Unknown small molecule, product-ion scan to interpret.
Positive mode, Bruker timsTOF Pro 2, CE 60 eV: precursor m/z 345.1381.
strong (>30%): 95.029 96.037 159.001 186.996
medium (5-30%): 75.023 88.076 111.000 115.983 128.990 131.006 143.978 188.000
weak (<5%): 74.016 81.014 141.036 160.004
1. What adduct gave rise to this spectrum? [M+H]+
2. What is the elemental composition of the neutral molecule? C16H22ClFN2O3
3. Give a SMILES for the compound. COc1cc(Cl)c(F)c(C(=O)NCC(C)(C)N2CCOCC2)c1
